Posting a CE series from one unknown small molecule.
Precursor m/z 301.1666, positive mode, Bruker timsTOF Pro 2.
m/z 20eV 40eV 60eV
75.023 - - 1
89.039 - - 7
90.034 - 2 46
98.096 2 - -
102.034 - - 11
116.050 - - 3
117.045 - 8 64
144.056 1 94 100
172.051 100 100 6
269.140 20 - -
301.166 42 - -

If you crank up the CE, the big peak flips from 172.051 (C9H6N3O+) to 144.056 (C8H6N3+).
ADDUCT: [M+H]+
FRAGMENTS: 269.140 C15H17N4O+; 172.051 C9H6N3O+; 144.056 C8H6N3+; 102.034 C7H4N+; 90.034 C6H4N+
FORMULA: C16H20N4O2
SMILES: COC1CN(C(=O)c2cccc(-c3ncn[nH]3)c2)CCC1C
NAME: 3-methoxy-4-methyl-1-[3-(1H-1,2,4-triazol-5-yl)benzoyl]piperidine
